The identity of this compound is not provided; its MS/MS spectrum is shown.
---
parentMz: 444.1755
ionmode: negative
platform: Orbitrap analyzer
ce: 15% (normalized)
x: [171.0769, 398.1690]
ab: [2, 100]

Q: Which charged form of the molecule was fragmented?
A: [M+HCOO]-
Q: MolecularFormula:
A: C19H24F3N3O3
Q: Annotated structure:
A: CC(=O)N1CC(O)CC1C(=O)NC1CN(CC(F)(F)F)CC1c1ccccc1
